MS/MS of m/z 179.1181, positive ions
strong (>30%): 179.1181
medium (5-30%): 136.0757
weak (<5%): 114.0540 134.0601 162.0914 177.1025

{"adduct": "[M+H]+", "neutral_mass": "178.1106", "formula": "C10H14N2O", "fragments": "162.0914 C10H12NO+; 136.0757 C8H10NO+; 134.0601 C8H8NO+", "neutral_losses": "H3N (ammonia) to 162.0914", "smiles": "Oc1ccc(N2CCNCC2)cc1", "name": "1-(4-Hydroxyphenyl)piperazine", "instrument": "Orbitrap ID-X", "collision_energy": "NCE 20%"}
